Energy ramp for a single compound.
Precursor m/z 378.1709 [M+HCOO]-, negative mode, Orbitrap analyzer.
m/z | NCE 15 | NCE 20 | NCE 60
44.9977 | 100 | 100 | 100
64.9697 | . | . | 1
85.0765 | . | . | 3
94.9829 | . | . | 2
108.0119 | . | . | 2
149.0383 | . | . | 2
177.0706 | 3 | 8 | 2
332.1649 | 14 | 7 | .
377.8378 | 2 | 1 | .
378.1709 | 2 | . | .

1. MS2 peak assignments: 332.1649 C14H26N3O4S-
2. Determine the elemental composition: C14H27N3O4S
3. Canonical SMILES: CCS(=O)(=O)N1CCN(C(=O)NC2CCOC(C)(C)C2)CC1
